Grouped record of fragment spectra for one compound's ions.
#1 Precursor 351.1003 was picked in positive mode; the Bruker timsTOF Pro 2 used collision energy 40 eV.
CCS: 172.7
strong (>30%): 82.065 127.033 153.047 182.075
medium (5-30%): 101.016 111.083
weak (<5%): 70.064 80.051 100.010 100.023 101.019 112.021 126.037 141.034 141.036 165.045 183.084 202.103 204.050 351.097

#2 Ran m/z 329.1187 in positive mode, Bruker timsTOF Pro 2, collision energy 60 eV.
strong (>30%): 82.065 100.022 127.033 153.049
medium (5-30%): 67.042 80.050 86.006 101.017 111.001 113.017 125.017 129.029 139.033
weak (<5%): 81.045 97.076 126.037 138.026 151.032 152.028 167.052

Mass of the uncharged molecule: 328.1111 from 351.1003 as [M+Na]+; 328.1114 from 329.1187 as [M+H]+.
Elemental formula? C15H16N6OS. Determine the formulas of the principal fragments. from the [M+H]+ precursor, 153.049 C7H9N2S+, 127.033 C5H7N2S+, 101.017 C3H5N2S+, 82.065 C5H8N+, 80.050 C5H6N+. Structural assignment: c1ccc(-c2noc(CN3CCN(c4nccs4)CC3)n2)nc1. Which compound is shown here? 1-{[3-(pyridin-2-yl)-1,2,4-oxadiazol-5-yl]methyl}-4-(1,3-thiazol-2-yl)piperazine.
